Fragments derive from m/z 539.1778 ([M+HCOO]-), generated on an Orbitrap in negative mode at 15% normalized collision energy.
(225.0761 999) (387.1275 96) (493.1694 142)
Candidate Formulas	C23H34ClF2O5P (-0.9 ppm), C24H30O11 (+1.6 ppm), C19H40Cl2N2O4S2 (-2.1 ppm); 176 CHNOPSFCl formulas within 5 ppm
Formula	C24H30O11
Precursor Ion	C25H31O13-
Fragments	493.1694 C24H29O11-, 225.0761 C11H13O5-
Class	Carbohydrates and carbohydrate conjugates
Groups	ester, phenol, alcohol, glycoside, benzene ring
Name	challenge-204
Smiles	C1(O)C(CO)OC(Oc2ccc(COC(=O)C(O)(Cc3ccc(O)cc3)C(C)O)cc2)C(O)C1O
